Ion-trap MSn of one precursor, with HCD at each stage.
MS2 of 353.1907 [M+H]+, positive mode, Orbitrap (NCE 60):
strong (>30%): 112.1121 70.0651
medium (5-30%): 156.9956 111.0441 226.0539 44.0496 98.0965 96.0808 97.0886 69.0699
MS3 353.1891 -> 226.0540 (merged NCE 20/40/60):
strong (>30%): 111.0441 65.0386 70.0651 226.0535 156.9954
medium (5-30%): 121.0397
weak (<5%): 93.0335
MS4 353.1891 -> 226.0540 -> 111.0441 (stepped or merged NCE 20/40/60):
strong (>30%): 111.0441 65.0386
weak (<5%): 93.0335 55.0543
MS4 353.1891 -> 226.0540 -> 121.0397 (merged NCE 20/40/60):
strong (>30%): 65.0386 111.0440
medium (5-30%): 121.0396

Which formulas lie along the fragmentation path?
C18H29N2O3S+ -(C8H17N)-> C10H12NO3S+
- Neutral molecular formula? C18H28N2O3S
- Compound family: Benzene and substituted derivatives / Benzenesulfonamides
- Which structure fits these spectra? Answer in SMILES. CC1CCN(CCC2CCCN2S(=O)(=O)c2cccc(O)c2)CC1
